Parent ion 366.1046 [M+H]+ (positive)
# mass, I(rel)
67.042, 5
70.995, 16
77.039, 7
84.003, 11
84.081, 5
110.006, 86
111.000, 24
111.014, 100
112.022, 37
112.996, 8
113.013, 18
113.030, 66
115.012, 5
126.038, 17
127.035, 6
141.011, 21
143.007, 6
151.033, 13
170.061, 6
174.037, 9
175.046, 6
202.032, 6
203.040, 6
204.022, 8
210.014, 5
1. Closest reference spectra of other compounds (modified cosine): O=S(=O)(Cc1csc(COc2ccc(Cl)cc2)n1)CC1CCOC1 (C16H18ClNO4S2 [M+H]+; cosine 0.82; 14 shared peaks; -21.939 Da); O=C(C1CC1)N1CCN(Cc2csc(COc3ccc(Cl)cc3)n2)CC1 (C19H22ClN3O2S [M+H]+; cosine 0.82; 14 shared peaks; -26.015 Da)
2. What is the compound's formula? C17H20ClN3O2S
3. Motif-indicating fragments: 77.039 = phenyl
4. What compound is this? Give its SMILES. CN1CC(NCc2csc(COc3ccc(Cl)cc3)n2)CCC1=O
5. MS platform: Bruker timsTOF Pro 2
6. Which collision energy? 60 eV
7. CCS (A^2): 174.7
